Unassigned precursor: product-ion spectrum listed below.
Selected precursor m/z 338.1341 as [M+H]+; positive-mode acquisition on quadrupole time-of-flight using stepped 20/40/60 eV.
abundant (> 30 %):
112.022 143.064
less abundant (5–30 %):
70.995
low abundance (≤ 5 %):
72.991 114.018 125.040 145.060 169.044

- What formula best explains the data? C16H20FN3O2S
- Compound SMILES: c1ccc(F)c(OCC(C)NC(=O)N(C)Cc2csc(C)n2)c1
